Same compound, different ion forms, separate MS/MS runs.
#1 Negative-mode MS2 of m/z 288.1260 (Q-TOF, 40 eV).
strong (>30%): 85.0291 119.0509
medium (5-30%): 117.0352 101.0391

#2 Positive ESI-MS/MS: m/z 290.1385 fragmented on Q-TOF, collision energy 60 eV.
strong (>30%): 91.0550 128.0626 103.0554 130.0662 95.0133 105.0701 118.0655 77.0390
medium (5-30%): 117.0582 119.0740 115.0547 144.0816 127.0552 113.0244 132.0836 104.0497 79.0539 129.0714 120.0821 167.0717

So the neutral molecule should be 289.1333 from 288.1260 as [M-H]-, 289.1312 from 290.1385 as [M+H]+.
Formula	C16H19NO4
Fragments	from the [M-H]- precursor, 119.0509 C8H7O-, 117.0352 C8H5O-, 101.0391 C8H5-, 85.0291 C4H5O2-
Name	1-(2-methyl-6-phenylmorpholine-4-carbonyl)cyclopropane-1-carboxylic acid
Smiles	CC1CN(C(=O)C2(C(=O)O)CC2)CC(c2ccccc2)O1
